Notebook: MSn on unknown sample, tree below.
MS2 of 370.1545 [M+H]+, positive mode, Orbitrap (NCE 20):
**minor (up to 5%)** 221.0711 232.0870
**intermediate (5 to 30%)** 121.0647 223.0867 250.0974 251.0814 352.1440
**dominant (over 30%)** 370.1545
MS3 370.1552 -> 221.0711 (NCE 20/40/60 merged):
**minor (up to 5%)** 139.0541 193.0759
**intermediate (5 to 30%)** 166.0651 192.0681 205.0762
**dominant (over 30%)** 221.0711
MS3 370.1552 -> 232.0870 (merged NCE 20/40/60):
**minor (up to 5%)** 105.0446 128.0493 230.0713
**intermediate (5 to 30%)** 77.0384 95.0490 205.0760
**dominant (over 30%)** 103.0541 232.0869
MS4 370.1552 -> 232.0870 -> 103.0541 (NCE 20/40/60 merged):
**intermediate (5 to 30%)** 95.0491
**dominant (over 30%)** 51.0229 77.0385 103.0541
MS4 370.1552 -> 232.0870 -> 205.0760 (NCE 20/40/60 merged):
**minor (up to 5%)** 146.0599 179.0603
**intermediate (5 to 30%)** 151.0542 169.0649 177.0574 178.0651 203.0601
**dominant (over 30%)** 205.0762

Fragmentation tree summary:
C23H20N3O2+ -(C9H11NO)-> C14H9N2O+
C23H20N3O2+ -(C8H10O2)-> C15H10N3+ -(C7H3N3)-> C8H7+
C23H20N3O2+ -(C8H10O2)-> C15H10N3+ -(CHN)-> C14H9N2+
Which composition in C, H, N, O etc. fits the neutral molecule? C23H19N3O2
SMILES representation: c1ccc(C2COC(c3cccc(C4=NC(c5ccccc5)CO4)n3)=N2)cc1
